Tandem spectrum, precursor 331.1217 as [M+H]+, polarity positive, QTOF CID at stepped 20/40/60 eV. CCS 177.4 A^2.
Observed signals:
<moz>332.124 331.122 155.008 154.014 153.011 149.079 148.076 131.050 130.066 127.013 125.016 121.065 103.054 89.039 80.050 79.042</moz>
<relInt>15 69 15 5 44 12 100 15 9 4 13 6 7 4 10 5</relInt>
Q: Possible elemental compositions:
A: C13H16F2N4O4 (+1.4 ppm), C18H19ClN2O2 (+2.8 ppm), C24H14N2 (-3.9 ppm), C8H17ClF2N8O2 (+4.0 ppm), C13H21F3O4S (+9.6 ppm); 67 CHNOPSFCl formulas within 10 ppm
Q: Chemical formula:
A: C18H19ClN2O2
Q: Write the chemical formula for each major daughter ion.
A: 153.011 C8H6ClO+; 148.076 C9H10NO+; 131.050 C9H7O+; 125.016 C7H6Cl+; 80.050 C5H6N+
Q: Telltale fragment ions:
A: 125.016 = chlorobenzyl
Q: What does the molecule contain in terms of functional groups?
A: amide, benzene ring, pyridine, aryl chloride
Q: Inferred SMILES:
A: Cc1ccc(C(=O)N(C)C2CCOC2c2cccnc2)c(Cl)c1
Q: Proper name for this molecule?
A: 2-chloro-N,4-dimethyl-N-[(2R,3S)-2-(pyridin-3-yl)oxolan-3-yl]benzamide
